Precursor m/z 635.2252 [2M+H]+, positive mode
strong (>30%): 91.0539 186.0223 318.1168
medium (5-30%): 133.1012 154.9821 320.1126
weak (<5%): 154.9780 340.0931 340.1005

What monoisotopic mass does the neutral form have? 317.1086. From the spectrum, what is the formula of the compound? C17H19NO3S. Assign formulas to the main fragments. 318.1168 C17H20NO3S+; 186.0223 C7H8NO3S+; 91.0539 C7H7+. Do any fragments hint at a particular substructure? 91.0539 = benzyl/tropylium. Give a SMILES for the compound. CCC(Cc1ccccc1)N(C)C(=O)c1ccc(C(=O)O)s1. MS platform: Bruker timsTOF Pro 2. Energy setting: stepped 20/40/60 eV.
